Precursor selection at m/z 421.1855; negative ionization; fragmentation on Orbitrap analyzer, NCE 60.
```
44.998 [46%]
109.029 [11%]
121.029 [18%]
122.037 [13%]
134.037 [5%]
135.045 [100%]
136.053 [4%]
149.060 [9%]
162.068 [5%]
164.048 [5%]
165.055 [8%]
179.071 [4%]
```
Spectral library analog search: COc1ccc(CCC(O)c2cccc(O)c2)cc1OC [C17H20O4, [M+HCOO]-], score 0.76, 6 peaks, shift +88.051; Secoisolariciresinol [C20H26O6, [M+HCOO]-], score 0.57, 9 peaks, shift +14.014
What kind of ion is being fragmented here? [M+HCOO]-
Formulas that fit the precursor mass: C10H21F5N10 (+0.6 ppm), C19H27F3O4 (+3.1 ppm), C25H28OS (+3.2 ppm), C21H28O6 (-3.4 ppm), C15H26F2N6OS (+4.3 ppm); 34 CHNOPSFCl formulas within 5 ppm
Composition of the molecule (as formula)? C21H28O6
Q: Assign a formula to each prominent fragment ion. 135.045 C8H7O2-; 122.037 C7H6O2-; 121.029 C7H5O2-
IHD? 8
Biosynthetic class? Shikimates and Phenylpropanoids; Diarylheptanoids
Structure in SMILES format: COc1cc(CCC(O)CC(O)CCc2ccc(O)c(OC)c2)ccc1O
Name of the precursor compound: 1,7-bis(4-hydroxy-3-methoxyphenyl)heptane-3,5-diol
What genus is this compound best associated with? Zingiber
